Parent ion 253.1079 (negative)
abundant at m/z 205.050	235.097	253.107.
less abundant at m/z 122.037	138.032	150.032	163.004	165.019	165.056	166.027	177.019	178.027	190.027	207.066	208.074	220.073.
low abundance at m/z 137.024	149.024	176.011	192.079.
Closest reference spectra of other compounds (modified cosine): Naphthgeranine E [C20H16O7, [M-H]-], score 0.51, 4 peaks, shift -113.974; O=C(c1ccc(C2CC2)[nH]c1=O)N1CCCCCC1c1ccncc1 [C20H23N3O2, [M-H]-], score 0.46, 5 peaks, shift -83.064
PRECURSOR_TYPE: [M-H]-
Computed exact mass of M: 254.1154
Composition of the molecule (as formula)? C13H18O5
Any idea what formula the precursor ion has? C13H17O5-
Which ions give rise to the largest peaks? 235.097 C13H15O4-; 208.074 C11H12O4-; 205.050 C11H9O4-; 177.019 C9H5O4-; 166.027 C8H6O4-; 165.056 C9H9O3-; 163.004 C8H3O4-; 150.032 C8H6O3-
Resolved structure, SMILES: CCCC(=O)c1c(OC)cc(O)c(CCO)c1O
Exam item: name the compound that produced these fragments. Phomalone
MS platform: Orbitrap ID-X, MSn scans merged into one pseudo-MS2
CE: merged NCE 20/40/45/60
